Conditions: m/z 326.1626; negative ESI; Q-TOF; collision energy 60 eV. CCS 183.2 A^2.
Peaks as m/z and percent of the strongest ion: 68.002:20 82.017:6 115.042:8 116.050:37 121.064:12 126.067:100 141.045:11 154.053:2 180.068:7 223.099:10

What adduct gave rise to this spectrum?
[M-H]-
So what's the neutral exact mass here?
327.1695
Molecular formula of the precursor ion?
C17H20N5O2-
What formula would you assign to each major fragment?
223.099 C13H11N4-; 141.045 C9H5N2-; 126.067 C5H8N3O-; 116.050 C8H6N-; 115.042 C8H5N-; 68.002 C2N2O-
m/z 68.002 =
C2N2O-
To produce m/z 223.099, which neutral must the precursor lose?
C4H9NO2
Which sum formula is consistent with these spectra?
C17H21N5O2
Total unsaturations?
10
Structural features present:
amide; tertiary amine; benzene ring; indole
Inferred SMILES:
CC(C)(NC(=O)c1cc2ccccc2[nH]1)c1noc(CN(C)C)n1
